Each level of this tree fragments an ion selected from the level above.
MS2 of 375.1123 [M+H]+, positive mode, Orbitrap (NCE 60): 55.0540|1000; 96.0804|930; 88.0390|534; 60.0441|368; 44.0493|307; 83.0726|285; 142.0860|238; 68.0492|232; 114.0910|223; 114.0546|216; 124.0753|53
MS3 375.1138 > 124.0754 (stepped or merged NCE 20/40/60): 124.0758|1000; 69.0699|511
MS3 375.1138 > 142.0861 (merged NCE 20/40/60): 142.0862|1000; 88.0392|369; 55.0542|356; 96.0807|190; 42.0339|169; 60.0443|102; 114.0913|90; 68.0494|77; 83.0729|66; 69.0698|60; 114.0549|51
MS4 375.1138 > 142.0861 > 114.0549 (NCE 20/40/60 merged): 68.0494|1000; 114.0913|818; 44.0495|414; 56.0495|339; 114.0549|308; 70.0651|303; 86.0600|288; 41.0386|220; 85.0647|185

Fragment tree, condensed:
C16H24ClN2O4S+ -(C9H14ClNO3S)-> C7H10NO+
C16H24ClN2O4S+ -(C9H12ClNO2S)-> C7H12NO2+ -(C2H4)-> C5H8NO2+
formula	C16H23ClN2O4S
smiles	CC(C)c1ccc(Cl)c(S(=O)(=O)NC2CCN(CC(=O)O)CC2)c1
